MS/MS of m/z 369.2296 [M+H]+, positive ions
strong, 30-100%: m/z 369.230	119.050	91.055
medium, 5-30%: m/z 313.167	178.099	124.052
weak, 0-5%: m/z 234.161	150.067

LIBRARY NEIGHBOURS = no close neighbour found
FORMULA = C21H28N4O2
FRAGMENTS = 313.167 C17H21N4O2+; 234.161 C13H20N3O+; 178.099 C9H12N3O+; 124.052 C5H6N3O+; 119.050 C8H7O+; 91.055 C7H7+
NEUTRAL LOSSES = C4H8 (butene) to 313.167
SMILES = Cc1ccccc1C(=O)NC1CCN(c2cncc(OCC(C)C)n2)CC1
INSTRUMENT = Bruker timsTOF Pro 2
COLLISION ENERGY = stepped 20/40/60 eV
CCS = 199.9
